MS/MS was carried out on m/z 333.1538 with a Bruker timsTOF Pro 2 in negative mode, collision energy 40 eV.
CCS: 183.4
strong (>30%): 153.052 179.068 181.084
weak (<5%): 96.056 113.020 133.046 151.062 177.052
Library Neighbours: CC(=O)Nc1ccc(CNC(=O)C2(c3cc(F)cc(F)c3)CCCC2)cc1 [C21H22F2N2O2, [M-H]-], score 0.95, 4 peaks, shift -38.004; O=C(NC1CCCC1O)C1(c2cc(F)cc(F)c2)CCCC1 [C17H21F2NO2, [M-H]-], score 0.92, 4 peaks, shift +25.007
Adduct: [M-H]-
Formula: C17H20F2N4O
Smiles: n1c(CNC(=O)C2(c3cc(F)cc(F)c3)CCCC2)n[nH]c1CC
